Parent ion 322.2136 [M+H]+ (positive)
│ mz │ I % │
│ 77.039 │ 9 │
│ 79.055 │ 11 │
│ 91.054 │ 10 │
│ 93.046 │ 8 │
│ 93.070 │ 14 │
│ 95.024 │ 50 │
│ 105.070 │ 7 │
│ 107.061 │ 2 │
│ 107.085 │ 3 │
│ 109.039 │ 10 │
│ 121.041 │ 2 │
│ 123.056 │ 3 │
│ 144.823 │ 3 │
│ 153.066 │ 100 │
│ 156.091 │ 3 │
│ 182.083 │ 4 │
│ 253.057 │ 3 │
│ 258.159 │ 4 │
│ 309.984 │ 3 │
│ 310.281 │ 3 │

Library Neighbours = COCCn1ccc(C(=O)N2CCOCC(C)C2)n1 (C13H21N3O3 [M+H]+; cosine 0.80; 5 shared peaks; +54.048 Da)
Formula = C17H27N3O3
Smiles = COCCn1ccc(C(=O)N2CCCC2C2CCCCC2O)n1
Instrument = Bruker timsTOF Pro 2
Collision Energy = 60 eV
Ccs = 179.3
